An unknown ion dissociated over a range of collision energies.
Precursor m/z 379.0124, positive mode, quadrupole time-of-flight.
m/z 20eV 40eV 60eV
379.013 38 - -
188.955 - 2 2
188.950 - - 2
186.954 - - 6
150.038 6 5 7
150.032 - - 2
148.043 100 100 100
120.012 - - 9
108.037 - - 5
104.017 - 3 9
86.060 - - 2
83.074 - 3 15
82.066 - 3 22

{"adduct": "[M+H]+", "fragments": "148.043 C5H10NO2S+, 83.074 C5H9N+, 82.066 C5H8N+", "formula": "C13H16BrFN2O3S", "smiles": "O=C(CN1CCS(=O)(=O)CC1)NCc1cc(Br)ccc1F"}
